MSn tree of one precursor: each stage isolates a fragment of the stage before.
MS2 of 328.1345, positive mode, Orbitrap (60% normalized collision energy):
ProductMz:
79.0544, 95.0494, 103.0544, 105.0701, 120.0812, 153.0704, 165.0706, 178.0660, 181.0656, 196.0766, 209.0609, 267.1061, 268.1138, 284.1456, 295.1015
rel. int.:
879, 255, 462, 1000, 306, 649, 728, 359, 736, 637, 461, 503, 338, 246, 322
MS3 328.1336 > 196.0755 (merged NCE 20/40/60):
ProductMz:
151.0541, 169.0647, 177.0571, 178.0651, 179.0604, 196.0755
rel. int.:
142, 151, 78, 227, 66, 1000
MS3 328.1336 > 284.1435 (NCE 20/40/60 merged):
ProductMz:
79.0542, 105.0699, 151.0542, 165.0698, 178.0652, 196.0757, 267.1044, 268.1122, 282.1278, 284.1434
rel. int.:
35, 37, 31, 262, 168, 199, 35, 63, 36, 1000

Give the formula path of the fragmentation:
C22H18NO2+ -(C9H8O)-> C13H10NO+
C22H18NO2+ -(CO2)-> C21H18N+
How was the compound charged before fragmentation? [M+H]+
Give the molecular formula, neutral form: C22H17NO2
Molecular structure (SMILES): c1ccc2c(c1)c(=O)n(-c1ccc(C)cc1C)c(=O)c1ccccc12
